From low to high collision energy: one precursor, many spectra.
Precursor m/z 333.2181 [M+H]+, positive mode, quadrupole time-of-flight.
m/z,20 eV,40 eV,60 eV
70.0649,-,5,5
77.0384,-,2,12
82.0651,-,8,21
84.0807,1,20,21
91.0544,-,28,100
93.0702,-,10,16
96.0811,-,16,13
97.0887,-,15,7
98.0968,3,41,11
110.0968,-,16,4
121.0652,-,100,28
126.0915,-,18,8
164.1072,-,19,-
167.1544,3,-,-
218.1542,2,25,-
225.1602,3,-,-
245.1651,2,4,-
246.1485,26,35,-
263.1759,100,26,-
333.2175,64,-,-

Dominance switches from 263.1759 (C15H23N2O2+) to 91.0544 (C7H7+) across the collision energy range.
Which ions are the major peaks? 263.1759 C15H23N2O2+, 246.1485 C15H20NO2+, 218.1542 C14H20NO+, 164.1072 C10H14NO+, 126.0915 C7H12NO+, 121.0652 C8H9O+, 110.0968 C7H12N+, 98.0968 C6H12N+
Give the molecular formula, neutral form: C19H28N2O3
Known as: N-({1-[2-(3-methylphenoxy)acetyl]piperidin-3-yl}methyl)butanamide
Structural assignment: CCCC(=O)NCC1CCCN(C(=O)COc2cccc(C)c2)C1
